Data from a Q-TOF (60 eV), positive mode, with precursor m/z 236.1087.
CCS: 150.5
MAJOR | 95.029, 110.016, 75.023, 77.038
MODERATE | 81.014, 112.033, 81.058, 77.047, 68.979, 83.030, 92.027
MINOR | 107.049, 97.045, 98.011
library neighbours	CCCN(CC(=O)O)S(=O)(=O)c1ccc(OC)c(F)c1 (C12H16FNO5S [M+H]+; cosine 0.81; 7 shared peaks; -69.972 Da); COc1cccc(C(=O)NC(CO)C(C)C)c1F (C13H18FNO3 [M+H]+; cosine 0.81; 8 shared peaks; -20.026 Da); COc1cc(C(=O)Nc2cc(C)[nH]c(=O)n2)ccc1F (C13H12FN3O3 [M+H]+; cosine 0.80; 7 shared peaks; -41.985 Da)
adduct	[M+H-H2O]+
neutral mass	253.1114
formula	C13H16FNO3
fragments	110.016 C6H3FO+; 95.029 C6H4F+; 75.023 C6H3+
diagnostic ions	77.038 = phenyl
smiles	COc1ccc(C(=O)NC2CC(C)(O)C2)cc1F
